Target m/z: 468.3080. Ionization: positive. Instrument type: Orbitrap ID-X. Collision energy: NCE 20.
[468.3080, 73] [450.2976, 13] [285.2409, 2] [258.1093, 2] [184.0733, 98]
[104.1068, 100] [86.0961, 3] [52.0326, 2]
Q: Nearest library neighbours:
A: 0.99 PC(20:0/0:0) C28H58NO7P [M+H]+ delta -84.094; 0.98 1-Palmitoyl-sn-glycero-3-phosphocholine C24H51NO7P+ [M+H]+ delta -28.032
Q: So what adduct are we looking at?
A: [M]+
Q: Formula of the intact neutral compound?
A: C22H47NO7P+
Q: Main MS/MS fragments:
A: 450.2976 C22H45NO6P+, 184.0733 C5H15NO4P+, 104.1068 C5H14NO+
Q: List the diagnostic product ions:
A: 184.0733 = phosphocholine head group; 104.1068 = choline
Q: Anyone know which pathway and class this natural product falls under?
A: Fatty acids; Glycerophospholipids; Glycerophosphocholines
Q: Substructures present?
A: ester, alcohol, quaternary ammonium, phosphate, long alkyl chain
Q: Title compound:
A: 1-Myristoyl-sn-glycero-3-phosphocholine
Q: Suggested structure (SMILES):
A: CCCCCCCCCCCCCC(=O)OCC(O)COP(=O)(O)OCC[N+](C)(C)C
